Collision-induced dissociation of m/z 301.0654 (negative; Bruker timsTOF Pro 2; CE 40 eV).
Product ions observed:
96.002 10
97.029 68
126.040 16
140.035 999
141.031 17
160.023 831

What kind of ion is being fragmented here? [M-H]-. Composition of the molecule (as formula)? C15H14N2O3S. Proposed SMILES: O=C(NC1CC(C(=O)O)C1)c1cnc(-c2ccccc2)s1.
